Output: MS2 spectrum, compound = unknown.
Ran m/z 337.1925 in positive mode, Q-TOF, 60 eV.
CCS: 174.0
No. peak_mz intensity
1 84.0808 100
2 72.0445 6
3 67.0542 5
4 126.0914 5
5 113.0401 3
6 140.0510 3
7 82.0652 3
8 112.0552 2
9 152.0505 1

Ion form [M+H]+; neutral M computed as 337.1925 - 1.0073 = 336.1852.
Accurate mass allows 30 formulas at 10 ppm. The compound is C18H25FN2O3 (+0.9 ppm, 7 rings plus double bonds).
With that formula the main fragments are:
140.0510 C7H7FNO+, loss of C11H19NO2
126.0914 C7H12NO+, loss of C11H14FNO2
113.0401 C6H6FO+, loss of C12H20N2O2
84.0808 C5H10N+, loss of C13H16FNO3; tetrahydropyridinium (piperidine type)
72.0445 C3H6NO+, loss of C15H20FNO2
67.0542 C5H7+, loss of C13H19FN2O3
The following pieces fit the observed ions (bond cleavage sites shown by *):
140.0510 *COc1ccc(F)cc1N*
126.0914 *C1CCN(C(C)=O)CC1
113.0401 *Oc1ccc(F)cc1*
84.0808 *C1CCN(*)CC1
Compound: CC(=O)N1CCC(Nc2cc(F)ccc2OCC2CCCO2)CC1; Formula: C18H25FN2O3
Isomeric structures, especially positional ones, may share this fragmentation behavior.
